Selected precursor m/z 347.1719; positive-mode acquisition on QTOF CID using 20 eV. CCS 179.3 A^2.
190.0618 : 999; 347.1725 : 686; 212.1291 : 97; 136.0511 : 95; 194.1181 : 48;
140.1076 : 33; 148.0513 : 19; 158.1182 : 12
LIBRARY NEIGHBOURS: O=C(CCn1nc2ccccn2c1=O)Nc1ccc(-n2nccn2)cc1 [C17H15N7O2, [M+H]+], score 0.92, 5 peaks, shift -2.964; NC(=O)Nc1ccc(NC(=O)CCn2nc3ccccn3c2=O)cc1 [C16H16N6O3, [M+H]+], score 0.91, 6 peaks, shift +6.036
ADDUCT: [M+H]+
FORMULA: C17H22N4O4
FRAGMENTS: 212.1291 C11H18NO3+; 190.0618 C9H8N3O2+; 136.0511 C6H6N3O+
SMILES: O=C(O)CCC1CCCN(C(=O)CCn2nc3ccccn3c2=O)C1
NAME: 3-[1-(3-{3-oxo-2H,3H-[1,2,4]triazolo[4,3-a]pyridin-2-yl}propanoyl)piperidin-3-yl]propanoic acid
